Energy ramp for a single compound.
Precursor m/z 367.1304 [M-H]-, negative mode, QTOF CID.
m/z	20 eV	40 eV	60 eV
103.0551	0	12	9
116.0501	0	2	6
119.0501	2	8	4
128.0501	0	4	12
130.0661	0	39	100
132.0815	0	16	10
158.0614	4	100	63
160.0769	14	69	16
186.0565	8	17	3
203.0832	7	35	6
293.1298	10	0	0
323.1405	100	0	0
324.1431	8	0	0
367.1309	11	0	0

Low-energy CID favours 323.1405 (C19H19N2O3-), whereas high-energy CID favours 130.0661 (C9H8N-).
Question: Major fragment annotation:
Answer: 323.1405 C19H19N2O3-, 203.0832 C11H11N2O2-, 186.0565 C11H8NO2-, 160.0769 C10H10NO-, 158.0614 C10H8NO-, 132.0815 C9H10N-, 130.0661 C9H8N-, 128.0501 C9H6N-
Question: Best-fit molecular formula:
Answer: C20H20N2O5
Question: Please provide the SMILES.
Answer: COc1ccc(CNC(=O)C2CC(=O)N(C)c3ccccc32)cc1C(=O)O
